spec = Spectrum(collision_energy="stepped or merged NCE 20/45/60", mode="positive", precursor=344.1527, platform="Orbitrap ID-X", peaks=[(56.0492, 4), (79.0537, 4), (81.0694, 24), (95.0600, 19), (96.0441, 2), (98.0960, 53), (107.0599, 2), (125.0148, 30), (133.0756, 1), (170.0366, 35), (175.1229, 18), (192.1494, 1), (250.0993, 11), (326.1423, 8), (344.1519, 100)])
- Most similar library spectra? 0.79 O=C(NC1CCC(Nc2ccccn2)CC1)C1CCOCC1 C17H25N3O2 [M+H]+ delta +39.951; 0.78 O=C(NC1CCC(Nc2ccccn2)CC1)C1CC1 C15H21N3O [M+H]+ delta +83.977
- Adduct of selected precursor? [M+NH4]+
- Exact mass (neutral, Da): 326.1201
- Formula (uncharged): C17H18N4OS
- What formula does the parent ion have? C17H22N5OS+
- Formula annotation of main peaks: 175.1229 C11H15N2+, 98.0960 C6H12N+, 81.0694 C6H9+
- Assigned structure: C(NC(=O)c1cccs1)C1CCN(c2ncccc2C#N)CC1
